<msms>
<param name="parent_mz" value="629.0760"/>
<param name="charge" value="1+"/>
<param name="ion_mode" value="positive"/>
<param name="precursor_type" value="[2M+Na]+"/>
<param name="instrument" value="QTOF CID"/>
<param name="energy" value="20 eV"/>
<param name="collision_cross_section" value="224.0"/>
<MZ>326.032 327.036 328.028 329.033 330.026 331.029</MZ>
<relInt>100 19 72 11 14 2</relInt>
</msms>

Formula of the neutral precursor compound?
C13H15Cl2NO3
Annotate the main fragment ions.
326.032 C13H15Cl2NNaO3+
